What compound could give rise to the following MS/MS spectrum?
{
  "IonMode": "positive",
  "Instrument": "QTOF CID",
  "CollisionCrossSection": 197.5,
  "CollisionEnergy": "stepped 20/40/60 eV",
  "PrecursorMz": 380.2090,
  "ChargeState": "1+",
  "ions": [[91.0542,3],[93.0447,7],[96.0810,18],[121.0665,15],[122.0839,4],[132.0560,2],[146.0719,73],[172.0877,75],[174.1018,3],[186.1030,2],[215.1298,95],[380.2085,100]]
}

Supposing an [M+H]+ ion, M works out to 380.2090 - 1.0073 = 379.2017 Da.
Mass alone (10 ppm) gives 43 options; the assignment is C21H25N5O2, error +2.4 ppm, RDBE 12.
Fragment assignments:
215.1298 C12H15N4+, loss of C9H11NO2
172.0877 C10H10N3+, loss of C11H16N2O2
146.0719 C8H8N3+, loss of C13H18N2O2
121.0665 C8H9O+, loss of C13H17N5O
96.0810 C6H10N+, loss of C15H16N4O2
Parts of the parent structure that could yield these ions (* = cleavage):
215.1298 *CN1CCCC(c2nnc3ccccn23)C1
121.0665 *Cc1cccc(OC)c1
96.0810 *CN1CCCC(*)C1
We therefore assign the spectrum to COc1cccc(CNC(=O)CN2CCCC(c3nnc4ccccn34)C2)c1, a compound of formula C21H25N5O2.
